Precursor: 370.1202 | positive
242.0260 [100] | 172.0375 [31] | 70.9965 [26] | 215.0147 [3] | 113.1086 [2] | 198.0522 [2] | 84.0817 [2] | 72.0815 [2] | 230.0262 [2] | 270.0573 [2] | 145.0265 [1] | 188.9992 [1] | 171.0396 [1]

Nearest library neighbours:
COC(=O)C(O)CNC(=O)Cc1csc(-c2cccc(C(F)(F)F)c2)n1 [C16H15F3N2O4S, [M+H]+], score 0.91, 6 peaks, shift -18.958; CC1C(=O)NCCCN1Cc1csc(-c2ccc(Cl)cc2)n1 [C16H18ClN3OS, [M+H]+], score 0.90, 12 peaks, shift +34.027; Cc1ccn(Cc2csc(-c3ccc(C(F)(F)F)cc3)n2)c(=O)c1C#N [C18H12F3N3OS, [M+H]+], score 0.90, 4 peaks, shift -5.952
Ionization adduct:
[M+H]+
Anyone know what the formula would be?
C17H18F3N3OS
Which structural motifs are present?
lactam; tertiary amine; benzene ring; thiazole; trifluoromethyl
Can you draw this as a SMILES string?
CC1C(=O)NCCCN1Cc1csc(-c2ccc(C(F)(F)F)cc2)n1
Instrument:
Bruker timsTOF Pro 2
Collision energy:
60 eV
CCS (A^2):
184.2
